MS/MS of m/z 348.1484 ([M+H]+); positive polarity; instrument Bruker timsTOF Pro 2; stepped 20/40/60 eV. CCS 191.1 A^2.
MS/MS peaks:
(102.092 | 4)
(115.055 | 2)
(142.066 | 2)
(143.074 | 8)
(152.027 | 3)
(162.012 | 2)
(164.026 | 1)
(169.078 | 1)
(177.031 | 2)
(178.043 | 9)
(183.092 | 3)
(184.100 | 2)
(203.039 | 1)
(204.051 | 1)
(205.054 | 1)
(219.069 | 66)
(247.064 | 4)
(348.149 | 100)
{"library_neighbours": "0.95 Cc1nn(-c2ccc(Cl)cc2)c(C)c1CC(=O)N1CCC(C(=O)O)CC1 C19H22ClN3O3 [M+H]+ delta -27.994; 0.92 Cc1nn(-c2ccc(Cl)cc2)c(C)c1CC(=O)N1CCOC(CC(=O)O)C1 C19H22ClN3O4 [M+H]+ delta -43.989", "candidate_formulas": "C16H18F5N3 (-2.8 ppm), C18H22ClN3O2 (+3.1 ppm), C13H23Cl2N7 (+5.5 ppm); 65 CHNOPSFCl formulas within 10 ppm", "formula": "C18H22ClN3O2", "groups": "amide, alcohol, benzene ring, pyrrolidine, pyrazole, aryl chloride", "smiles": "Cc1nn(-c2ccc(Cl)cc2)c(C)c1CC(=O)N1CCC(CO)C1"}
